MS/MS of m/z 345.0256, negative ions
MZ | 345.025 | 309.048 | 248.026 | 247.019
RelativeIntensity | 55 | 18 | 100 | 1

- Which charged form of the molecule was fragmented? [M-H]-
- MolecularFormula: C12H15ClN4O2S2
- Write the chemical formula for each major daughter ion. 309.048 C12H13N4O2S2-; 248.026 C8H11ClN3O2S-
- Precursor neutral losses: ClH (hydrogen chloride) to 309.048
- Groups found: sulfonamide, pyridine, thiazole, aryl chloride
- Connectivity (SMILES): CCNc1ncc(S(=O)(=O)N(C)Cc2cscn2)cc1Cl
- Which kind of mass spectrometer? Bruker timsTOF Pro 2
- CE: 20 eV
- CCS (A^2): 189.3
